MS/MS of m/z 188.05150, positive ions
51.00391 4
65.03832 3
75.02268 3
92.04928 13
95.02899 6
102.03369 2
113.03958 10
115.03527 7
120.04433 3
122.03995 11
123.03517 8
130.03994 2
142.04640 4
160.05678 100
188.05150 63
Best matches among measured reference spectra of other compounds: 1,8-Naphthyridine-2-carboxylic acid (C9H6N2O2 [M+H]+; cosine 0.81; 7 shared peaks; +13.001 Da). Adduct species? [M+H]+. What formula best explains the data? C8H7F2NO2. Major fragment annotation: 160.05678 C7H8F2NO+, 122.03995 C7H5FN+, 92.04928 C6H6N+. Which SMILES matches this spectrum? FC(F)c1cnc(C(=O)O)cc1C. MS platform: Orbitrap ID-X. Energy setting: stepped or merged NCE 20/30/60.
